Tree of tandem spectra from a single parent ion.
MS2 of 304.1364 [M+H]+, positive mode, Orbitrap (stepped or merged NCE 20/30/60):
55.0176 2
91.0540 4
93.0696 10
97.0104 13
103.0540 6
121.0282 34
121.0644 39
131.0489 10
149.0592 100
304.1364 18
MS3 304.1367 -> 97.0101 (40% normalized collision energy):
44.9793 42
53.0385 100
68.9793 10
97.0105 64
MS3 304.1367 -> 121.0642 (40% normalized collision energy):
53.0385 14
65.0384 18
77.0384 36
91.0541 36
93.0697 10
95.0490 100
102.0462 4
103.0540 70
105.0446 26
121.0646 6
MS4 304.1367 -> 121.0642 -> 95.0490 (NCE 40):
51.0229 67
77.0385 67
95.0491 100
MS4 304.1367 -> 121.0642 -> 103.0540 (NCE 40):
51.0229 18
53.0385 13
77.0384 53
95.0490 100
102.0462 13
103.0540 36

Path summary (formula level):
C17H22NO2S+ -(C9H13NOS)-> C8H9O+ -(C2H2)-> C6H7O+
C17H22NO2S+ -(C9H13NOS)-> C8H9O+ -(H2O)-> C8H7+
Which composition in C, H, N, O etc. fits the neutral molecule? C17H21NO2S
Annotated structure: CCOc1ccccc1C(=O)NCC(C)(C)c1ccsc1
